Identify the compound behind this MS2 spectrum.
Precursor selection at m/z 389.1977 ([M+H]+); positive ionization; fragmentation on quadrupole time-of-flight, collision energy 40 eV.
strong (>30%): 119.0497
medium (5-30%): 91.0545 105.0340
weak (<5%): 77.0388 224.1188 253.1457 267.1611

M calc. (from [M+H]+): 389.1977 - 1.0073 = 388.1904 Da
Mass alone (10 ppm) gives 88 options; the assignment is C23H24N4O2, error +1.3 ppm, RDBE 14.
Product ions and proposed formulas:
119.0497 C8H7O+, loss of C15H18N4O
105.0340 C7H5O+, loss of C16H20N4O; benzoyl
91.0545 C7H7+, loss of C16H18N4O2
The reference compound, C(=O)(c1ccccc1C)N1CCCC(c2n[nH]cc2NC(=O)c2ccccc2)C1, has the formula C23H24N4O2.
